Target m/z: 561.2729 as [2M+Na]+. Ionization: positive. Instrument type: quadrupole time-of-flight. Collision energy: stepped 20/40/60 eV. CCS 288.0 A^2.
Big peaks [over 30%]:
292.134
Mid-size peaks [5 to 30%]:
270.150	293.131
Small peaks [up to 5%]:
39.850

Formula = C17H19NO2
Precursor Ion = C34H38N2NaO4+
